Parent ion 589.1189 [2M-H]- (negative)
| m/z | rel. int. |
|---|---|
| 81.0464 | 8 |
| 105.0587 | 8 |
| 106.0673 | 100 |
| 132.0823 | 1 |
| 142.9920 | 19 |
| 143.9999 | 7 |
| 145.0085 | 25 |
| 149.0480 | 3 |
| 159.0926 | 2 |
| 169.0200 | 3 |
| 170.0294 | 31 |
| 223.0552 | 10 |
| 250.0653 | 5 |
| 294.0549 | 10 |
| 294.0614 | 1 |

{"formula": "C12H13N3O4S", "smiles": "Cc1ccc(NS(=O)(=O)c2cnn(C)c2)cc1C(=O)O", "instrument": "Bruker timsTOF Pro 2", "collision_energy": "60 eV", "ccs": "220.4"}
